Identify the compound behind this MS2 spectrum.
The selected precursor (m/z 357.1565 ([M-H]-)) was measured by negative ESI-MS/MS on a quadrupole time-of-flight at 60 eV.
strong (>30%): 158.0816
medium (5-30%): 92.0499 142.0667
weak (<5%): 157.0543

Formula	C18H22N4O4
Smiles	Cc1c(CC(=O)N(CC(=O)O)C2CCOCC2)nnn1-c1ccccc1
